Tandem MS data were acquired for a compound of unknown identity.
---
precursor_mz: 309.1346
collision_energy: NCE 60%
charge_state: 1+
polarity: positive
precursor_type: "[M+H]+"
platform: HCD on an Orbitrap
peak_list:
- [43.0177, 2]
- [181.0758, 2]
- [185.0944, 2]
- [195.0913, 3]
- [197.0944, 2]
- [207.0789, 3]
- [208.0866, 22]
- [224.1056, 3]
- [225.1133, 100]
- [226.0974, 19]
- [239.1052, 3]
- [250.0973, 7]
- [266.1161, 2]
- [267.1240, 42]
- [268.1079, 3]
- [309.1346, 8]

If [M+H]+ is correct, the neutral compound is 309.1346 - 1.0073 = 308.1273 Da.
Of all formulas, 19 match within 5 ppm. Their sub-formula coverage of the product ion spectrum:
C17H16N4O2 0.0 ppm, 100%
C9H20N6O4S +2.1 ppm, 100%
C10H13FN10O +5.0 ppm, 99%
Tied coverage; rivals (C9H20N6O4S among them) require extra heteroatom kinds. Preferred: C17H16N4O2, 0.0 ppm, RDBE 12.
Proposed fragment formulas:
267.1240 C15H15N4O+, loss of ketene (C2H2O)
250.0973 C15H12N3O+, loss of C2H5NO
225.1133 C13H13N4+, loss of C4H4O2
208.0866 C13H10N3+, loss of C4H7NO2
Fragment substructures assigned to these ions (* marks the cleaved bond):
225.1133 *Nc1cc(N*)cc(-c2nc3ccccc3[nH]2)c1
The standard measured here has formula C17H16N4O2 and structure n1c(-c2cc(NC(C)=O)cc(NC(C)=O)c2)[nH]c2ccccc12.
